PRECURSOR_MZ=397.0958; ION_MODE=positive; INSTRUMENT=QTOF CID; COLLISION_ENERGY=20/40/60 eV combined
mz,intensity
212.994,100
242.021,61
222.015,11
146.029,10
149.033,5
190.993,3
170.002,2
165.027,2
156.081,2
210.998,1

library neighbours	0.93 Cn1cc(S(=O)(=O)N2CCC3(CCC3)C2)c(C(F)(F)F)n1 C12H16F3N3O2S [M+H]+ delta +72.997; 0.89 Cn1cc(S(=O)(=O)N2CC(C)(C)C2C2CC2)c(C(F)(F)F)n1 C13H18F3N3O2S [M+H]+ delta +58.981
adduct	[M+H]+
candidate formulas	C15H22Cl2F4O3 (+0.8 ppm), C19H19ClF2N2OS (+2.7 ppm), C17H15F3N4O2S (+4.4 ppm), C22H18ClFN2S (+5.5 ppm), C12H24ClF2N2O4PS (+8.6 ppm); 208 CHNOPSFCl formulas within 10 ppm
formula	C17H15F3N4O2S
precursor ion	C17H16F3N4O2S+
fragments	212.994 C5H4F3N2O2S+; 149.033 C5H4F3N2+; 146.029 C5H8NO2S+
smiles	Cn1cc(S(=O)(=O)N2CC=C(c3ccc(C#N)cc3)CC2)c(C(F)(F)F)n1
name	4-(1-{[1-methyl-3-(trifluoromethyl)-1H-pyrazol-4-yl]sulfonyl}-1,2,3,6-tetrahydropyridin-4-yl)benzonitrile
